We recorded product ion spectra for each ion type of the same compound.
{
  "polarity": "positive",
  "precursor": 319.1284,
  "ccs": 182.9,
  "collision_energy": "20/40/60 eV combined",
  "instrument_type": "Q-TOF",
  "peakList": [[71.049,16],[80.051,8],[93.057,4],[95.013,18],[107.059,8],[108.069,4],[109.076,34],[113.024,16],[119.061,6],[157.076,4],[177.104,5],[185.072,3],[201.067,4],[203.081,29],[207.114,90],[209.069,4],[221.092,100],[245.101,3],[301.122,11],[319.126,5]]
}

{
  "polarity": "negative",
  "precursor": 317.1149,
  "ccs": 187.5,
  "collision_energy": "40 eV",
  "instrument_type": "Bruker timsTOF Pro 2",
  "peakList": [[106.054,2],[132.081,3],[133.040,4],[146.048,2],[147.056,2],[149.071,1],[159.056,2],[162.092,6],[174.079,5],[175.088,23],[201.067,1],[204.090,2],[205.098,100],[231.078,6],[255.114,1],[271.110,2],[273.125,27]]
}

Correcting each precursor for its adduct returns 318.1211 from 319.1284 as [M+H]+; 318.1222 from 317.1149 as [M-H]-.
State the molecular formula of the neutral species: C16H18N2O5
Product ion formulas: from the [M+H]+ precursor, 221.092 C11H13N2O3+; 207.114 C11H15N2O2+; 109.076 C6H9N2+; 95.013 C5H3O2+; 71.049 C4H7O+
Identified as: 1-{[4-(oxolane-2-amido)phenyl]carbamoyl}cyclopropane-1-carboxylic acid
Best-matching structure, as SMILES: O=C(Nc1ccc(NC(=O)C2(C(=O)O)CC2)cc1)C1CCCO1
